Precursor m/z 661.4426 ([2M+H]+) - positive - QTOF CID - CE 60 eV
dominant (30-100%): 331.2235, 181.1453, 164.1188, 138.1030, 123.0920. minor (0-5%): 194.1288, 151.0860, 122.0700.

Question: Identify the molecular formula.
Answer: C17H26N6O
Question: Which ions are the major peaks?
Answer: 331.2235 C17H27N6O+, 194.1288 C10H16N3O+, 181.1453 C9H17N4+, 164.1188 C9H14N3+, 151.0860 C8H11N2O+, 138.1030 C7H12N3+, 123.0920 C7H11N2+
Question: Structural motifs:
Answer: amide; pyrazole
Question: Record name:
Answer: N-(1-{5H,6H,7H,8H,9H-[1,2,4]triazolo[4,3-a]azepin-3-yl}ethyl)-2-(1,3,5-trimethyl-1H-pyrazol-4-yl)acetamide
Question: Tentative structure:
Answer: Cc1nn(C)c(C)c1CC(=O)NC(C)c1nnc2n1CCCCC2
